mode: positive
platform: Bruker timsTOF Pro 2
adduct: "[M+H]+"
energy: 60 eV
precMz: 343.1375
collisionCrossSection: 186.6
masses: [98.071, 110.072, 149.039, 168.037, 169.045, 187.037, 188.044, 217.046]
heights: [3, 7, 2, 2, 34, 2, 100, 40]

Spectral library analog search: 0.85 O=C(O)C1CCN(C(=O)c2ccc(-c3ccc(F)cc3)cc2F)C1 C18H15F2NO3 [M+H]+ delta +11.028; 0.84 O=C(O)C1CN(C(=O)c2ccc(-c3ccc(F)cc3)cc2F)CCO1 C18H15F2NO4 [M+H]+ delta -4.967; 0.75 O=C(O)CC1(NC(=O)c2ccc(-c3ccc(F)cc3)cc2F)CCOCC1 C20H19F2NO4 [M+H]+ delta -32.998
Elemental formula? C18H16F2N4O
Mass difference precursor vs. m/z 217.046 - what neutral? C5H10N4
Annotation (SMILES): Cc1nnc(CNC(=O)c2ccc(-c3ccc(F)cc3)cc2F)n1C
